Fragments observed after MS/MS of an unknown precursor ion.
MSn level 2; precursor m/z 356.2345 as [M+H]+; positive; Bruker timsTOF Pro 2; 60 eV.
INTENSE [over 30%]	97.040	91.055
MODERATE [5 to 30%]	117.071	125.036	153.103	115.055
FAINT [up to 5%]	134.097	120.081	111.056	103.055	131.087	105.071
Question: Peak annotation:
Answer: 153.103 C8H13N2O+; 125.036 C5H5N2O2+; 117.071 C9H9+; 97.040 C4H5N2O+; 91.055 C7H7+
Question: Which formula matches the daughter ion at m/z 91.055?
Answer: C7H7+
Question: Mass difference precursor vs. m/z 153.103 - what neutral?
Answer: C13H17NO
Question: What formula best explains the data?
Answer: C21H29N3O2
Question: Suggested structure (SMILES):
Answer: CC(C)Cn1[nH]c(CC(=O)N2CC(c3ccccc3)(C(C)C)C2)cc1=O
Question: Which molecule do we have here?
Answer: 2-(2-methylpropyl)-5-{2-oxo-2-[3-phenyl-3-(propan-2-yl)azetidin-1-yl]ethyl}-2,3-dihydro-1H-pyrazol-3-one
